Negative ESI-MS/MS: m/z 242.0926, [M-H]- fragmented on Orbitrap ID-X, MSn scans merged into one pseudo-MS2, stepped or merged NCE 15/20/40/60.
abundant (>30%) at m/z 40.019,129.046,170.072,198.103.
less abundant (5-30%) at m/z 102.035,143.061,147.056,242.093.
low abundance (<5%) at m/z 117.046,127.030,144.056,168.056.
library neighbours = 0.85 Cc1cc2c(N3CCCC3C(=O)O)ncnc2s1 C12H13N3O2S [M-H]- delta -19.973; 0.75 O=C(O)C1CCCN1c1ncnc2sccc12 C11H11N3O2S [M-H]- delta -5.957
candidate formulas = C10H17ClF3N (-1.2 ppm), C13H13N3O2 (-3.7 ppm), C6H18FN5S2 (+4.6 ppm); 6 CHNOPSFCl formulas within 5 ppm
formula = C13H13N3O2
fragments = 198.103 C12H12N3-; 170.072 C10H8N3-; 168.056 C10H6N3-; 143.061 C9H7N2-; 129.046 C8H5N2-; 40.019 C2H2N-
groups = carboxylic acid, benzene ring, pyrrolidine, pyrimidine
smiles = O=C(O)C1CCCN1c1ncnc2ccccc12
